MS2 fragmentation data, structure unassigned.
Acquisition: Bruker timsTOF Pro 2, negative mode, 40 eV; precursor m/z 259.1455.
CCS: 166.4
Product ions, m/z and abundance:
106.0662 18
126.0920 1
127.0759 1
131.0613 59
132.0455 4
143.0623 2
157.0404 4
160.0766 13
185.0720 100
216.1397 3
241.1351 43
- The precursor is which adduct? [M-H]-
- Identify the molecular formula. C15H20N2O2
- Functional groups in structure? amide; benzene ring
- What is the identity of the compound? 2-(3,3-dimethylcyclobutaneamido)-6-methylbenzamide
- Annotated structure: Cc1cccc(NC(=O)C2CC(C)(C)C2)c1C(N)=O
